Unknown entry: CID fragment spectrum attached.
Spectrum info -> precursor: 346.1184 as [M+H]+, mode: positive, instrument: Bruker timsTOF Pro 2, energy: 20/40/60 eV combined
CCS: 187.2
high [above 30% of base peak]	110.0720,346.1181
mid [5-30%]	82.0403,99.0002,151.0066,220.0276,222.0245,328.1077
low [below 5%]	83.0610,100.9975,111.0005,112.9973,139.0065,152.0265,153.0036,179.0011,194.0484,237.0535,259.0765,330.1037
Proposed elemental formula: C15H16ClN7O
Compound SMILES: Cc1nc(C(=O)NCCCc2nnc[nH]2)nn1-c1ccccc1Cl
